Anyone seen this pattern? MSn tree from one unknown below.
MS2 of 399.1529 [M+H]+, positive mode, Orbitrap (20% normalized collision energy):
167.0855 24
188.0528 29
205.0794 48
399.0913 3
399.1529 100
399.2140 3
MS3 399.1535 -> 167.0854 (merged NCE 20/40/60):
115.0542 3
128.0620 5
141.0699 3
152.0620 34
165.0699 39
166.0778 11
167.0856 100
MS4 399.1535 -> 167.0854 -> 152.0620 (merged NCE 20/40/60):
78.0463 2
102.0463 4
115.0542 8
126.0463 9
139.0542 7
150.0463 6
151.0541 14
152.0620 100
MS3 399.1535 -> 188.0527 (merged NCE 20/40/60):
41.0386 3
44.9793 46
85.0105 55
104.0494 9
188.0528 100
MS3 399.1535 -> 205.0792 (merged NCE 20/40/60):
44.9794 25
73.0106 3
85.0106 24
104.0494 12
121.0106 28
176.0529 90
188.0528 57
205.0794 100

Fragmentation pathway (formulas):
C25H23N2OS+ -(C12H12N2OS)-> C13H11+ -(CH3)-> C12H8+
C25H23N2OS+ -(C14H13NO)-> C11H10NS+
C25H23N2OS+ -(C14H10O)-> C11H13N2S+
Predicted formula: C25H22N2OS. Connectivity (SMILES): O=C(NCCc1csc(-c2ccccc2)n1)C(c1ccccc1)c1ccccc1.
